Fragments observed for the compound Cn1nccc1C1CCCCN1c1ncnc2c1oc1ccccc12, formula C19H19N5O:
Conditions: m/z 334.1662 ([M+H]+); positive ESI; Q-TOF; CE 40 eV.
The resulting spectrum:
mz,intensity,formula
95.0606,240,C5H7N2+
121.0763,83,C7H9N2+
149.1081,780,C9H13N2+
185.0593,176,C10H7N3O+
186.0667,237,C10H8N3O+
198.0670,174,C11H8N3O+
238.0983,999,C14H12N3O+
334.1667,126,C19H20N5O+
CCS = 179.3
